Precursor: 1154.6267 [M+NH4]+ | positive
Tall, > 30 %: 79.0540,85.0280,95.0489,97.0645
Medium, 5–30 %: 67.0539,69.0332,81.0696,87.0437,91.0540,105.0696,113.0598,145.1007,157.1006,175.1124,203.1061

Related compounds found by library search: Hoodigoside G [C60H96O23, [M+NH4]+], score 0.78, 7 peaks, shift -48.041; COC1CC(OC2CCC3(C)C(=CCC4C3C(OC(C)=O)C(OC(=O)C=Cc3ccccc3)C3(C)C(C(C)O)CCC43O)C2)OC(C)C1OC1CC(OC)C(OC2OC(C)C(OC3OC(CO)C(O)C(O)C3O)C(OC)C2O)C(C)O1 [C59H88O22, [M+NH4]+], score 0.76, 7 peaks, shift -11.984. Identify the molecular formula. C55H92O24. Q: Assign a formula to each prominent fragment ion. 85.0280 C4H5O2+; 69.0332 C4H5O+; 67.0539 C5H7+. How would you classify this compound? Lipids and lipid-like molecules > Steroids and steroid derivatives > Steroidal glycosides. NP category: Terpenoids; Steroids. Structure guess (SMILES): COC1CC(OC2CCC3(C)C(=CCC4(O)C3C(O)C(O)C3(C)C(C(C)O)CCC43O)C2)OC(C)C1OC1CC(OC)C(OC2CC(OC)C(OC3OC(C)C(OC4OC(CO)C(O)C(O)C4O)C(OC)C3O)C(C)O2)C(C)O1. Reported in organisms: Hoya carnosa. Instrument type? Orbitrap ID-X. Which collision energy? NCE 60.
